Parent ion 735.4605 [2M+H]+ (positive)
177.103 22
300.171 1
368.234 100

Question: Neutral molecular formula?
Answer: C22H29N3O2
Question: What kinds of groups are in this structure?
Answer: amide, benzene ring, piperidine, pyrazole
Question: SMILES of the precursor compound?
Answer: Cc1c(C(=O)N2CCC(COc3ccccc3)CC2)cnn1C1CCCC1
Question: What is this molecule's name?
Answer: 1-(1-cyclopentyl-5-methyl-1H-pyrazole-4-carbonyl)-4-(phenoxymethyl)piperidine
Question: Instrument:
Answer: Bruker timsTOF Pro 2
Question: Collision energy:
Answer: 40 eV
Question: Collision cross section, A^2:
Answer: 285.9
